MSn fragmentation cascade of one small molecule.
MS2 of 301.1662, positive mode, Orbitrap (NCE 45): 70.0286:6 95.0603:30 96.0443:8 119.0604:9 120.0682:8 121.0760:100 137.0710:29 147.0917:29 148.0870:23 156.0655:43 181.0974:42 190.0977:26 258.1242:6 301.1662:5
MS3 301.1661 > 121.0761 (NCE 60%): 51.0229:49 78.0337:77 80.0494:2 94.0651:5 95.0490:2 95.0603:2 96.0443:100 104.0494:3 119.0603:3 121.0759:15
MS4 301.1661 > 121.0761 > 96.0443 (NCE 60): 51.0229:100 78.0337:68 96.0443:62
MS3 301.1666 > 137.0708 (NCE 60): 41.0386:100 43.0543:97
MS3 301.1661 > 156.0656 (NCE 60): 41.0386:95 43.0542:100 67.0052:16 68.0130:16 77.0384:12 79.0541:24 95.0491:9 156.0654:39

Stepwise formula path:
C16H21N4O2+ -(C9H12N2O2)-> C7H9N2+
C16H21N4O2+ -(C9H12N2O)-> C7H9N2O+
What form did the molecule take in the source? [M+H]+
What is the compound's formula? C16H20N4O2
What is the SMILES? CC(C)c1cc(C(=O)N2CCN(c3ccccn3)CC2)no1
